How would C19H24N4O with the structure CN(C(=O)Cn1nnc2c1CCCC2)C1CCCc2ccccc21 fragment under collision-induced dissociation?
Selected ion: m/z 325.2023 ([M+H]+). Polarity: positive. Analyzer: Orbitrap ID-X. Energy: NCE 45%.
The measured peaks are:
43.018[6] = C2H3O+;
44.050[8] = C2H6N+;
72.044[35] = C3H6NO+;
91.054[2] = C7H7+;
117.070[3] = C9H9+;
124.087[25] = C6H10N3+;
128.062[3] = C10H8+;
131.086[100] = C10H11+;
136.087[17] = C7H10N3+;
143.086[26] = C11H11+;
145.101[6] = C11H13+;
164.082[3] = C8H10N3O+;
174.128[17] = C12H16N+;
195.124[25] = C9H15N4O+;
202.123[5] = C13H16NO+;
325.202[4] = C19H25N4O+
